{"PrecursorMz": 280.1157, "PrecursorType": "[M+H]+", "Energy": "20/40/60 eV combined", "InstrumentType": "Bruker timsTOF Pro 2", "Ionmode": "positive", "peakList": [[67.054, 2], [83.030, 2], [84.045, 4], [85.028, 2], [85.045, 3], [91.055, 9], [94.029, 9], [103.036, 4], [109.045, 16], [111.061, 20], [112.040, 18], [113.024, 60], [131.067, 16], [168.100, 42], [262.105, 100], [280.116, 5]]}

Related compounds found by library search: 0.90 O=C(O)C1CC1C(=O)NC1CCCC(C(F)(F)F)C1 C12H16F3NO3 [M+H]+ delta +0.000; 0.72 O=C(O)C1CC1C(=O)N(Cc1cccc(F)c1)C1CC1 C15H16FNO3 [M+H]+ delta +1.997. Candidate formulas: C12H16F3NO3 (+0.7 ppm), C10H13N7O3 (+1.6 ppm), C12H19F2NO2S (-7.3 ppm), C14H17NO5 (-8.1 ppm); 22 CHNOPSFCl formulas within 10 ppm. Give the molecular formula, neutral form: C12H16F3NO3. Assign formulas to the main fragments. 262.105 C12H15F3NO2+, 168.100 C7H13F3N+, 131.067 C7H9F2+, 113.024 C5H5O3+, 109.045 C7H6F+. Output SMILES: O=C(O)C1CC1C(=O)NC(C1CCCC1)C(F)(F)F. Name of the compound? 2-[(1-cyclopentyl-2,2,2-trifluoroethyl)carbamoyl]cyclopropane-1-carboxylic acid.
